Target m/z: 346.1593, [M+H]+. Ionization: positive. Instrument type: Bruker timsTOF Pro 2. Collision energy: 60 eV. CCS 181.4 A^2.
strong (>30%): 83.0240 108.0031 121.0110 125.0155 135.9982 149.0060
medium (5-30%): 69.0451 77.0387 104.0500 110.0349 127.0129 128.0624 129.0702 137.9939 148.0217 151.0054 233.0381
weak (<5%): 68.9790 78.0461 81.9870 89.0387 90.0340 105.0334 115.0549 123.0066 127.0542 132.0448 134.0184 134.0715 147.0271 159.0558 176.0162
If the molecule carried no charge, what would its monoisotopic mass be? 345.1511
How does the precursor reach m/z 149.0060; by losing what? C10H19N3O
Diagnostic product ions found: 105.0334 = benzoyl; 77.0387 = phenyl
Which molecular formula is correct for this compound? C18H23N3O2S
Structural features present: amide, thioether, benzene ring, pyrrolidine
Structure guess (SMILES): Cc1noc(CSc2ccc(C(=O)N3CCCC3C(C)C)cc2)n1
